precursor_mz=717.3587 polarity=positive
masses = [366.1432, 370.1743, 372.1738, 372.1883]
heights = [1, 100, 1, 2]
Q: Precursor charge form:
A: [2M+Na]+
Q: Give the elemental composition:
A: C18H25N3O4
Q: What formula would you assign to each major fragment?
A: 370.1743 C18H25N3NaO4+
Q: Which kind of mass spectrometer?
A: Bruker timsTOF Pro 2
Q: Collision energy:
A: 40 eV
Q: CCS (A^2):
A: 251.4
